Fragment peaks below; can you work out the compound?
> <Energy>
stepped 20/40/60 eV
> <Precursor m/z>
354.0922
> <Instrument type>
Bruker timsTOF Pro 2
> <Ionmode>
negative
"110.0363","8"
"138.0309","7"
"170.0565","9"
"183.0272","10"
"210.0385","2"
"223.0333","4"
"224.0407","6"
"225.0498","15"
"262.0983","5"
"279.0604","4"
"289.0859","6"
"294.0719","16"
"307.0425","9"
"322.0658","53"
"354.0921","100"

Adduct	[M-H]-
Formula	C18H17N3O3S
Smiles	COC(=O)N(C)CC(=O)Nc1nc(-c2ccc3ccccc3c2)cs1
